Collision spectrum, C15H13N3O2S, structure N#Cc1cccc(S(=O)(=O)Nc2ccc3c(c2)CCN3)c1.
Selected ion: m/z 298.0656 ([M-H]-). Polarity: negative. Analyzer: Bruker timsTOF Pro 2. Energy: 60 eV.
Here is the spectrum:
large, > 30 %: m/z 102.034, 118.030, 133.077, 230.072, 232.088
medium, 5–30 %: m/z 63.962, 90.034, 117.046, 131.062, 204.067, 205.065, 205.077, 218.072, 229.066, 231.080
small, ≤ 5 %: m/z 91.019
